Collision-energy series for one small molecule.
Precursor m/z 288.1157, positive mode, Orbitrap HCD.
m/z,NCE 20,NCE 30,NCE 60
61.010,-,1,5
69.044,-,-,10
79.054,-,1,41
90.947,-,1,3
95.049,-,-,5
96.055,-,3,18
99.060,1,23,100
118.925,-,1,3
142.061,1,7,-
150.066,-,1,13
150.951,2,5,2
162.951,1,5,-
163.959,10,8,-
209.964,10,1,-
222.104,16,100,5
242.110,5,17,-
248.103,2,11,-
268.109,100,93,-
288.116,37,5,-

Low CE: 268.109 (C12H15FN3O3+) most intense. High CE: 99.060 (C6H8F+) most intense.
1. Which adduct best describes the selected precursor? [M+H]+
2. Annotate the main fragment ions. 268.109 C12H15FN3O3+, 248.103 C12H14N3O3+, 242.110 C11H14F2N3O+, 222.104 C11H13FN3O+, 150.066 C7H8N3O+, 99.060 C6H8F+, 96.055 C4H6N3+, 79.054 C6H7+
3. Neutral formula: C12H15F2N3O3
4. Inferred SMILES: C1(F)(F)CCC(C(=O)Nc2cnn(CC(=O)O)c2)CC1
